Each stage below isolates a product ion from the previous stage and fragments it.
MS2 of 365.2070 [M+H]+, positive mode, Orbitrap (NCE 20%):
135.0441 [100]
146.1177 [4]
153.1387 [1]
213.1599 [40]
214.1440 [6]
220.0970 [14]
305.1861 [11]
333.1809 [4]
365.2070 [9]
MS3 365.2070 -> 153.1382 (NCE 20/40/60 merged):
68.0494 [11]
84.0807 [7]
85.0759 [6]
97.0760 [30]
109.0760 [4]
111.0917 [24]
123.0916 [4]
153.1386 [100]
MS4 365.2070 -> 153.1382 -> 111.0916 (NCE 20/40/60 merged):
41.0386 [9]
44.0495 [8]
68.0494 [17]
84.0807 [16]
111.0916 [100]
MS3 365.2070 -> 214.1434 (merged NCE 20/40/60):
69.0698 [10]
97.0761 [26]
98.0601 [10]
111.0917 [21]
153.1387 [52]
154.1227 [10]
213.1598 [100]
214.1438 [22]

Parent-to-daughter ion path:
C19H29N2O5+ -(C10H12O5)-> C9H17N2+ -(C3H6)-> C6H11N2+
C19H29N2O5+ -(C8H9NO2)-> C11H20NO3+
What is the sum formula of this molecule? C19H28N2O5. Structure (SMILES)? C(CC(C)C)(NC(=O)CCCNC(=O)c1ccc(OC)cc1)C(=O)OC.
